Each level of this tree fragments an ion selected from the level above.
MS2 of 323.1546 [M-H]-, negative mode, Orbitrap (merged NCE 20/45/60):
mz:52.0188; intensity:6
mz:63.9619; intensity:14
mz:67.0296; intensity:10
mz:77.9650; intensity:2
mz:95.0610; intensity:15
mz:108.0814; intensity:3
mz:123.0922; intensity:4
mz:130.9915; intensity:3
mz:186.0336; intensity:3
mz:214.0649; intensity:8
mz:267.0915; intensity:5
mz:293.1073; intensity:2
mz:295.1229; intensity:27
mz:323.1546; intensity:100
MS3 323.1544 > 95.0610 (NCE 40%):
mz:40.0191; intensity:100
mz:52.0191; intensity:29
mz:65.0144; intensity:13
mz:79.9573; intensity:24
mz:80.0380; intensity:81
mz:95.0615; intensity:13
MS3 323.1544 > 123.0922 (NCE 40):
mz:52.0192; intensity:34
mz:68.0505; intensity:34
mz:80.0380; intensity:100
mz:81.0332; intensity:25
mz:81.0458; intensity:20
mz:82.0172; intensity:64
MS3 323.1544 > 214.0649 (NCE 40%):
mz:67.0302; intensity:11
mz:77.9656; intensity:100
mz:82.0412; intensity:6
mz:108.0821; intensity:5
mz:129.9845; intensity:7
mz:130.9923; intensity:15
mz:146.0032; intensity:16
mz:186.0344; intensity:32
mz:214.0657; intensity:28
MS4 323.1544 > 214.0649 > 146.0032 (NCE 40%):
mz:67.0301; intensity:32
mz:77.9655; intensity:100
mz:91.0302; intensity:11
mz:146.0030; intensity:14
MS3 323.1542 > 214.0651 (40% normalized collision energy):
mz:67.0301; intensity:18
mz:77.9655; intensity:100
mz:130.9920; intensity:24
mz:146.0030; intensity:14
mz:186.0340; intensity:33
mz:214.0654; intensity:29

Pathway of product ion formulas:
C15H23N4O2S- -(C10H16N2O2S)-> C5H7N2-
C15H23N4O2S- -(C8H12N2O2S)-> C7H11N2-
C15H23N4O2S- -(C7H11N)-> C8H12N3O2S- -(C5H8)-> C3H4N3O2S-
FORMULA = C15H24N4O2S
SMILES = O=S(=O)(NC1CCNC12CCC2)c1ccnn1CC1CCC1
